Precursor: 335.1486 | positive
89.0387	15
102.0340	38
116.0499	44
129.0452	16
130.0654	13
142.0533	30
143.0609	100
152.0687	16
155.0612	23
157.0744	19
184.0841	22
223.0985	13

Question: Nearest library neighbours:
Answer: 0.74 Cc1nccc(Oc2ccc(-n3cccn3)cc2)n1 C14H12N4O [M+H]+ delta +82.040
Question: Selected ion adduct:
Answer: [M+H]+
Question: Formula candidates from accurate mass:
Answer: C17H17F3N4 (+2.4 ppm), C22H22OS (+6.5 ppm), C15H27Cl2F3 (-8.6 ppm); 57 CHNOPSFCl formulas within 10 ppm
Question: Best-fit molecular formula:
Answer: C17H17F3N4
Question: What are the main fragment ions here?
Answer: 223.0985 C13H11N4+; 152.0687 C6H9F3N+
Question: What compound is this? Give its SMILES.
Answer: Cc1cc2nc(N3CCCC(C(F)(F)F)C3)c3ccccc3n2n1
Question: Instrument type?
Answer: Bruker timsTOF Pro 2
Question: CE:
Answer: 60 eV
Question: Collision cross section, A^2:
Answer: 172.2
